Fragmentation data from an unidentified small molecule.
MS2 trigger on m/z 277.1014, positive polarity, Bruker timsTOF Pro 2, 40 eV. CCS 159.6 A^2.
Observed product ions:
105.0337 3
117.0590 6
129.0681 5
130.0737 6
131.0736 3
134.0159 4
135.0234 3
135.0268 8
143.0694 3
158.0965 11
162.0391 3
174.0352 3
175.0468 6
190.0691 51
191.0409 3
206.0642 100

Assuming [M+H]+, subtracting the adduct gives 277.1014 - 1.0073 = 276.0941 Da for the neutral.
formula_candidates=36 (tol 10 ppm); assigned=C14H16N2O2S; error=+3.2 ppm; rdbe=8
Main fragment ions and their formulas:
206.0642 C11H12NOS+, loss of C3H5NO
190.0691 C11H12NS+, loss of C3H5NO2
Substructures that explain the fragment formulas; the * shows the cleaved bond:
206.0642 *n1c(-c2ccccc2)c(CC)sc1=O
It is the C14H16N2O2S compound drawn as CCc1sc(=O)n(CCC(N)=O)c1-c1ccccc1.
